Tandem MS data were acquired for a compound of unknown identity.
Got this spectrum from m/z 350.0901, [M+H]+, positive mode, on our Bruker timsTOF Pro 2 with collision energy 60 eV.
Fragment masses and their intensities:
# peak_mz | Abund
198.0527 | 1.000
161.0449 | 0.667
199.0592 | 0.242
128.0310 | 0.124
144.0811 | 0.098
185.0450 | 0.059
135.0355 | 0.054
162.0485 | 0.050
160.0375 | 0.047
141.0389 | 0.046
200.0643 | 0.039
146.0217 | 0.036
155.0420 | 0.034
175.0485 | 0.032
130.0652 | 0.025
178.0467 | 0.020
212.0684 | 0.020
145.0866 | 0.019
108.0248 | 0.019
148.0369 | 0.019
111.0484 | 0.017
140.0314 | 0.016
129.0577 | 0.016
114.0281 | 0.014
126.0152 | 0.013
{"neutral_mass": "349.0820", "fragments": "160.0375 C7H5F3N+; 146.0217 C6H3F3N+; 128.0310 C6H4F2N+", "formula": "C12H14F3N5O2S", "rdbe": "7", "groups": "sulfone, pyridine, trifluoromethyl", "smiles": "CC(C)(c1nnn(Cc2ncccc2C(F)(F)F)n1)S(C)(=O)=O"}
